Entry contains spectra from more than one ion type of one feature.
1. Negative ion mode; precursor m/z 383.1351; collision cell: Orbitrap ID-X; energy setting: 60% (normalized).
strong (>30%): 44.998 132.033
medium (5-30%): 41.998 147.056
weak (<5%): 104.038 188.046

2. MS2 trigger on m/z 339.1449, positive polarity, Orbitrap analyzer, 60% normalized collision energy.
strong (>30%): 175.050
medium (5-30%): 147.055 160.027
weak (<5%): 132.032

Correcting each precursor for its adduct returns 338.1369 from 383.1351 as [M+HCOO]-, 338.1376 from 339.1449 as [M+H]+.
Question: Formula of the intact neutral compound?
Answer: C18H18N4O3
Question: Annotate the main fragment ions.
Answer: from the [M+HCOO]- precursor, 147.056 C8H7N2O-; 132.033 C7H4N2O-; 104.038 C6H4N2-; 41.998 CNO-
Question: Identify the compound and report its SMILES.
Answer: COc1ccn2ncc(C(=O)NC(Cc3ccccc3)C(N)=O)c2c1
